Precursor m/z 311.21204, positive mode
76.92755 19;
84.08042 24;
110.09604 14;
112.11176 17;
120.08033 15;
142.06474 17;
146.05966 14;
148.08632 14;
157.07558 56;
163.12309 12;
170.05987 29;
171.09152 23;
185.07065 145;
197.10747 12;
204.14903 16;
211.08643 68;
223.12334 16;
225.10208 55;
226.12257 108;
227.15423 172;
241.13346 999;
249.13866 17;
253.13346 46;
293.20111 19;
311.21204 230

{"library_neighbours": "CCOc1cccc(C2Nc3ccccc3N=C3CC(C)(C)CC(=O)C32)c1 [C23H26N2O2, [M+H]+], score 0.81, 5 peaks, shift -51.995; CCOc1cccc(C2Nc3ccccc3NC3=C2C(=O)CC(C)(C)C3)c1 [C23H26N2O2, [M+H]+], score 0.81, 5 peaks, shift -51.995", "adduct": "[M+H]+", "formula": "C20H26N2O", "fragments": "253.13346 C16H17N2O+, 241.13346 C15H17N2O+, 227.15423 C15H19N2+, 226.12257 C15H16NO+, 225.10208 C14H13N2O+, 211.08643 C13H11N2O+, 185.07065 C11H9N2O+, 157.07558 C10H9N2+", "class": "Quinolines and derivatives / Benzoquinolines", "smiles": "CCCCCNc1c2c(nc3ccccc13)CC(C)(C)CC2=O", "instrument": "Orbitrap ID-X", "collision_energy": "60% (normalized)"}
